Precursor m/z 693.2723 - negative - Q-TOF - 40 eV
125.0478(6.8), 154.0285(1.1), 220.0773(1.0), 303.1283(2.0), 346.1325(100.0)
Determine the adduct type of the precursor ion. [2M-H]-. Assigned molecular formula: C16H18FN5O3. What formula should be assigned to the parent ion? C32H35F2N10O6-. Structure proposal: NC(=O)c1ncn(C2CCN(C(=O)c3c(O)cccc3F)CC2)c1N.
